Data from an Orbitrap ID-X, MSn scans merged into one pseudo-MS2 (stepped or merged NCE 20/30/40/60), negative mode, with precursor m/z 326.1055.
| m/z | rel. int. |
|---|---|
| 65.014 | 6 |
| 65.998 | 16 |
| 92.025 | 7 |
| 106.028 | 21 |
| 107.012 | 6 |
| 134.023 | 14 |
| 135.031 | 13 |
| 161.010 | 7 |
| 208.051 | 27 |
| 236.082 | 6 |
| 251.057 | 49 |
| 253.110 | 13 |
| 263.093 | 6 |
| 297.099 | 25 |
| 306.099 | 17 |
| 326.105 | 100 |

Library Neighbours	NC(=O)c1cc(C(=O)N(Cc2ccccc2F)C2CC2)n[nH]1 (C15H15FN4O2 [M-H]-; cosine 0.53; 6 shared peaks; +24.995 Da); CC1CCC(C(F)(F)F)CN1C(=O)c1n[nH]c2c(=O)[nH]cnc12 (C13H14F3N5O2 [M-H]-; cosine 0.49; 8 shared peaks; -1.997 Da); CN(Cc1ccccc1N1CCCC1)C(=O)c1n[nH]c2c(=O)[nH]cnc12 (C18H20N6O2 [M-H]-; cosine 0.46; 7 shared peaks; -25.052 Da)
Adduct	[M-H]-
Formula	C16H14FN5O2
Smiles	C1CC1N(Cc1ccccc1F)C(=O)c1[nH]nc2c(=O)[nH]cnc12
Name	N-cyclopropyl-N-[(2-fluorophenyl)methyl]-7-oxo-1H,6H,7H-pyrazolo[4,3-d]pyrimidine-3-carboxamide
